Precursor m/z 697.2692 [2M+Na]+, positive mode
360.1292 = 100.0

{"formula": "C15H15N9O", "fragments": "360.1292 C15H15N9NaO+", "instrument": "Bruker timsTOF Pro 2", "collision_energy": "stepped 20/40/60 eV", "ccs": "262.3"}
